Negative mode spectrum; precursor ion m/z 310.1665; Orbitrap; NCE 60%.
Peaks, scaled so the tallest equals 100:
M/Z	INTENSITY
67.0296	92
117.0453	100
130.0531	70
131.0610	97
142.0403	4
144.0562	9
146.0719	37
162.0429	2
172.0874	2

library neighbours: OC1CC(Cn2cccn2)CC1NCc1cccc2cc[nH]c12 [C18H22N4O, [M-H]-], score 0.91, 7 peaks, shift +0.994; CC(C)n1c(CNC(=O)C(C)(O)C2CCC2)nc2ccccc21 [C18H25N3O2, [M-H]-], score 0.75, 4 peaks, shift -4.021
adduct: [M-H]-
formula: C17H21N5O
precursor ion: C17H20N5O-
smiles: OC1CC(Cn2cccn2)CC1NCc1cccc2cn[nH]c12
